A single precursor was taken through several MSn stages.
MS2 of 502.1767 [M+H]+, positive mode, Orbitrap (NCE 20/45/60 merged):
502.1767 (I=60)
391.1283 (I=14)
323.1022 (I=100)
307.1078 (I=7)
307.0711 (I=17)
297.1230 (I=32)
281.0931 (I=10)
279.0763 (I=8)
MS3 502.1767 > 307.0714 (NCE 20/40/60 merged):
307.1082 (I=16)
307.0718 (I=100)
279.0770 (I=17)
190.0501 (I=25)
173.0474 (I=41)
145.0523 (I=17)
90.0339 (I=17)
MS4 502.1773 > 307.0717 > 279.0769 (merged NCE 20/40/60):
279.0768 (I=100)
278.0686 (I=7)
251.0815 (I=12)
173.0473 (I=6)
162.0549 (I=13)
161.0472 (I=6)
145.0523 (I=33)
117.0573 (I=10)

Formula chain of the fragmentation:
C28H25FN3O5+ -(C11H14FNO)-> C17H11N2O4+ -(CO)-> C16H11N2O3+
Q: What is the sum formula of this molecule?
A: C28H24FN3O5
Q: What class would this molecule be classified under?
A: Ethers
Q: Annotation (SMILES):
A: COc1cc2nccc(Oc3ccc(NC(=O)C4(C(=O)Nc5ccc(F)cc5)CC4)cc3)c2cc1OC
Q: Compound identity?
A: Cabozantinib
